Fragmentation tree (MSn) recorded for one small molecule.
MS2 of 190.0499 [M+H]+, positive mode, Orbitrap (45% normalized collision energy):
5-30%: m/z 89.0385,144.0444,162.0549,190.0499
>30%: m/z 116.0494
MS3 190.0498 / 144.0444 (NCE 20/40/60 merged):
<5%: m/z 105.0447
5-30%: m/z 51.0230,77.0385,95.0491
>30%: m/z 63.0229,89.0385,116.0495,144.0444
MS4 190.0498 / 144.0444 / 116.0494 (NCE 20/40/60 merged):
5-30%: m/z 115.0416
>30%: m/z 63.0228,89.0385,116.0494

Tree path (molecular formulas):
C10H8NO3+, minus CH2O2 gives C9H6NO+, minus CO gives C8H6N+
Q: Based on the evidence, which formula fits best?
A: C10H7NO3
Q: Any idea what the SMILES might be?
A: O=C(O)c1coc(-c2ccccc2)n1
